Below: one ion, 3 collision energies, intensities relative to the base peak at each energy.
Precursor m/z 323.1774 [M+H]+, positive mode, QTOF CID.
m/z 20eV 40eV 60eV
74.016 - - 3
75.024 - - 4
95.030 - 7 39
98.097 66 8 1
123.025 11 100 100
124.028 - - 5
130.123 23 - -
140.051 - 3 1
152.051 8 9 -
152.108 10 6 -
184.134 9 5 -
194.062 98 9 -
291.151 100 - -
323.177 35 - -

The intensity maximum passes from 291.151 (C16H20FN2O2+) at low energy to 123.025 (C7H4FO+) at high energy.
- Molecular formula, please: C17H23FN2O3
- Translate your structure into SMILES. COC1(C)CCN(C(=O)CCNC(=O)c2ccc(F)cc2)CC1
